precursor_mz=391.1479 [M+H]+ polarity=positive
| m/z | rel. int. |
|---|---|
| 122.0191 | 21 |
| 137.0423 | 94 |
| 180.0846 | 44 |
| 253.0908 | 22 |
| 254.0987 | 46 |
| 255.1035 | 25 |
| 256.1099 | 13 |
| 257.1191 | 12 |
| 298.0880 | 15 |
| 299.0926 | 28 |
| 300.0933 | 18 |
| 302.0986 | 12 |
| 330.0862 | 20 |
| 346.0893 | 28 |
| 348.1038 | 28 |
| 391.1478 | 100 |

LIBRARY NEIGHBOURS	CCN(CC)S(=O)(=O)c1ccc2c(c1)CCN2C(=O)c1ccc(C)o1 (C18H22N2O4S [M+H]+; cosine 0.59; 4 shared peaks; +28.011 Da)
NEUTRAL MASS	390.1402
CANDIDATE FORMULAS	C23H22N2O2S (+1.1 ppm), C20H20F2N2O4 (+3.9 ppm), C14H25F3N2O5S (-7.7 ppm), C20H23F5S (-8.8 ppm); 141 CHNOPSFCl formulas within 10 ppm
FORMULA	C23H22N2O2S
FRAGMENTS	348.1038 C21H18NO2S+; 346.0893 C21H16NO2S+; 302.0986 C20H16NS+; 257.1191 C19H15N+; 256.1099 C19H14N+; 255.1035 C19H13N+; 122.0191 C7H6S+
SMILES	CCN1CC(=Cc2ccc(SC)cc2)c2nc3ccccc3c(C(=O)O)c2C1
INSTRUMENT	Bruker timsTOF Pro 2
COLLISION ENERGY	stepped 20/40/60 eV
CCS	202.3
